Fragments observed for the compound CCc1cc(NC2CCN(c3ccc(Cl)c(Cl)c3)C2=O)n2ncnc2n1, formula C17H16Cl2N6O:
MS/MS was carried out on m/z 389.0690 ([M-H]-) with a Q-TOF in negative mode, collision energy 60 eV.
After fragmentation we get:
[m/z 83.035, Int. 6; m/z 119.061, Int. 7; m/z 120.056, Int. 5; m/z 146.059, Int. 9 C9H8NO-; m/z 146.072, Int. 9; m/z 147.067, Int. 5 C7H7N4-; m/z 161.083, Int. 100 C8H9N4-; m/z 162.082, Int. 13; m/z 188.094, Int. 35 C9H10N5-]
CCS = 197.6
